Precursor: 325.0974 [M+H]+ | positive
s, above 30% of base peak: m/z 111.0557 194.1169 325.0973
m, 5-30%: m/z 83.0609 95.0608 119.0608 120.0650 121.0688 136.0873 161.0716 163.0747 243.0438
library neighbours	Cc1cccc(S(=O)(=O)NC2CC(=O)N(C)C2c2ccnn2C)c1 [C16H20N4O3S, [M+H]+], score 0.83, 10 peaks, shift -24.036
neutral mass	324.0892
formula	C13H16N4O4S
groups	lactam; sulfonamide; furan; pyrazole
smiles	CN1C(=O)CC(NS(=O)(=O)c2ccco2)C1c1ccnn1C
instrument	Bruker timsTOF Pro 2
collision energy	stepped 20/40/60 eV
ccs	172.8
